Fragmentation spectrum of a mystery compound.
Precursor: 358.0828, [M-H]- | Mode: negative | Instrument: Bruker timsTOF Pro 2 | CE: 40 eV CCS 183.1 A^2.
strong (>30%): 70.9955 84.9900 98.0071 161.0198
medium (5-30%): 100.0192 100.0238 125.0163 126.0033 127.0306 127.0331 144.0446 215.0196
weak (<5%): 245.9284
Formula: C15H16F3N3O2S
Smiles: Cc1ncsc1CNC(=O)NC(C)c1ccc(OC(F)(F)F)cc1
